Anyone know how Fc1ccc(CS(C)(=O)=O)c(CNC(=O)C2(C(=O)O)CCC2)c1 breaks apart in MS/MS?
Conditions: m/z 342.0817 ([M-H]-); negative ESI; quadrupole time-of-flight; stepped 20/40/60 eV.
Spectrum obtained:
ProductMz  norm. int.  Ion
63.9635  0.10  O2S-
78.9864  0.90  CH3O2S-
98.0611  0.07  C5H8NO-
109.0461  0.02  C7H6F-
134.0410  0.13  C8H5FN-
190.0671  0.02  C11H9FNO-
191.0873  0.02  C12H12FO-
218.0990  0.51  C13H13FNO-
234.1307  0.08
298.0927  1.00  C14H17FNO3S-
342.0804  0.02  C15H17FNO5S-
Ion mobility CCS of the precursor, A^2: 175.4
